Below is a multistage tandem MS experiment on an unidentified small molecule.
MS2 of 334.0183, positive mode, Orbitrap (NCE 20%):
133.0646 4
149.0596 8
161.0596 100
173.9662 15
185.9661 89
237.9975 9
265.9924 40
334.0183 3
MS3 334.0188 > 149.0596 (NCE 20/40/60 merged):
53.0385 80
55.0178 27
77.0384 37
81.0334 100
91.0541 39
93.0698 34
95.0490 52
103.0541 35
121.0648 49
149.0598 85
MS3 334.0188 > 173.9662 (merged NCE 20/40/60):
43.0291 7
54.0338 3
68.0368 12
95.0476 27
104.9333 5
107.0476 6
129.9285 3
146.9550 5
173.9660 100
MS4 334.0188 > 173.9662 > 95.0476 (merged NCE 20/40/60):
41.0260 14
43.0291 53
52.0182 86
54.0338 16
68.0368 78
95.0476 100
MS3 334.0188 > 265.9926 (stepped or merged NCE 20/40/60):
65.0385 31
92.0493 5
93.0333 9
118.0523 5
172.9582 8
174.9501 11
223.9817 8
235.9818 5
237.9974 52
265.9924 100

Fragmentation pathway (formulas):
C14H13BrN3O2+ -(C5H4BrN3)-> C9H9O2+
C14H13BrN3O2+ -(C10H8O2)-> C4H5BrN3+ -(Br)-> C4H5N3+
C14H13BrN3O2+ -(C4H4O)-> C10H9BrN3O+
Precursor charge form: [M+H]+. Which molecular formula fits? C14H12BrN3O2. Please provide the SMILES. Brc1cnc(NCC(c2ccco2)c2ccco2)nc1. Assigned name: N-[2,2-Bis(furan-2-yl)ethyl]-5-bromopyrimidin-2-amine.
